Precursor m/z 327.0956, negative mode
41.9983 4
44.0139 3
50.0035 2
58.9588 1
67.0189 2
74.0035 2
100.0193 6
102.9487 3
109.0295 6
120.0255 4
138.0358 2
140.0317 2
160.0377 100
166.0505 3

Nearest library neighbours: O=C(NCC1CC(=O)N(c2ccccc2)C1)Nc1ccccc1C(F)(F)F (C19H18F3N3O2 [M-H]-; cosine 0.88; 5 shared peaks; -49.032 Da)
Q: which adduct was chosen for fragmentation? [M-H]-
Which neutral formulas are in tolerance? C20H18ClFO (-0.4 ppm), C15H15F3N2O3 (-1.8 ppm), C10H21N2O8P (-2.1 ppm); 37 CHNOPSFCl formulas within 5 ppm
Which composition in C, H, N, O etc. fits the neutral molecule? C15H15F3N2O3
Assigned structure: O=C(NCCC(O)c1ccco1)Nc1ccc(C(F)(F)F)cc1
Instrument: Orbitrap ID-X, MSn scans merged into one pseudo-MS2
Collision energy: NCE 15/20/40/60 merged
